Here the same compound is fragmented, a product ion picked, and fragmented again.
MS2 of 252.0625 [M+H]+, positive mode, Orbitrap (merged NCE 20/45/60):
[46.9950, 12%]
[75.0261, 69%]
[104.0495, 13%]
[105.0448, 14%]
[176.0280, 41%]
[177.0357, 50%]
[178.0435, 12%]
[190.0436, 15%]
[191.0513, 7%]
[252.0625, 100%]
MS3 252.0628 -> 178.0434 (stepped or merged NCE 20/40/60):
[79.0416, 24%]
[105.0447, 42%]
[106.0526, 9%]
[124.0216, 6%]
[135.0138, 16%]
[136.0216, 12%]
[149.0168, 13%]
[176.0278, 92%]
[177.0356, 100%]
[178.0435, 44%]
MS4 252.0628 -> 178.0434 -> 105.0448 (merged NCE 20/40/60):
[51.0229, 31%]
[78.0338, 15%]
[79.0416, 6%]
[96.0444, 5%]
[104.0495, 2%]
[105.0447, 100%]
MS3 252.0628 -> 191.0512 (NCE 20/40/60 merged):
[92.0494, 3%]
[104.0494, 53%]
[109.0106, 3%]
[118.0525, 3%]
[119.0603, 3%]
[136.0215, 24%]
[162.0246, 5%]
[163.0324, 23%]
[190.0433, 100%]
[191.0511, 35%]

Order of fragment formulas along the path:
C11H14N3S2+ -(C3H6S)-> C8H8N3S+
C11H14N3S2+ -(C2H5S)-> C9H9N3S+
Question: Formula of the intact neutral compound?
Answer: C11H13N3S2
Question: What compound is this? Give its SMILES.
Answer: CSCCNc1nc(-c2cccnc2)cs1
